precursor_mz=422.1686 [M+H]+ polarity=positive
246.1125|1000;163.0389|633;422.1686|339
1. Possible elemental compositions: C21H22F3N3O3 (0.0 ppm), C19H24F5N3S (+0.5 ppm), C20H33Cl2NO2S (+1.0 ppm), C16H25F2N5O4S (+4.3 ppm); 79 CHNOPSFCl formulas within 5 ppm
2. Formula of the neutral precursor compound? C21H22F3N3O3
3. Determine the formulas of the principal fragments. 246.1125 C14H16NO3+; 163.0389 C9H7O3+
4. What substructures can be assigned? amide, benzene ring, pyridine, piperidine, trifluoromethyl
5. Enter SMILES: CN(c1ncccc1C(F)(F)F)C1CCCN(C(=O)c2cccc3c2OCCO3)C1
6. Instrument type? Orbitrap ID-X
7. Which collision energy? 20% (normalized)
